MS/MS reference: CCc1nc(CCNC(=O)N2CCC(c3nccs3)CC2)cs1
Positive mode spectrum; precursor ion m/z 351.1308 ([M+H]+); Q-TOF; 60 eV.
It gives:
strong (>30%): 140.053
medium (5-30%): 85.011 123.014 124.022 125.030 136.022 137.030 152.054 169.080 183.059
weak (<5%): 127.045 167.065
